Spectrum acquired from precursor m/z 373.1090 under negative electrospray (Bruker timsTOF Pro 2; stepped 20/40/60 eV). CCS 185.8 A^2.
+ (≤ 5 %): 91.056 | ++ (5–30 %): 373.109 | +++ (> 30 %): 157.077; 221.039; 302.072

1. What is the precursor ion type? [M-H]-
2. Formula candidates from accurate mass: C16H18N6O3S (+0.4 ppm), C15H28ClFO3S2 (+2.8 ppm), C15H21Cl2FN6 (-7.0 ppm), C11H16ClFN10O2 (+8.7 ppm); 132 CHNOPSFCl formulas within 10 ppm
3. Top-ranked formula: C16H18N6O3S
4. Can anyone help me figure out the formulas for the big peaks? 302.072 C13H12N5O2S-, 221.039 C10H9N2O2S-, 157.077 C10H9N2-
5. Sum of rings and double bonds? 11
6. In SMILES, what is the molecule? NC(=O)CCn1ccc(NS(=O)(=O)c2cnn(Cc3ccccc3)c2)n1
